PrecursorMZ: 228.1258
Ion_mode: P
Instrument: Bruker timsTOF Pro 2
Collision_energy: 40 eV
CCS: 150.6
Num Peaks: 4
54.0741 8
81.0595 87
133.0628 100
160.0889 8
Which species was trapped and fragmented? [M+H-H2O]+
Determine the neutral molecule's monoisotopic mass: 245.1277
Formula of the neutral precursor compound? C12H15N5O
Major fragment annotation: 133.0628 C7H7N3+
SMILES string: C1CCC1(N)C(=O)NCc1nc2cccnc2[nH]1
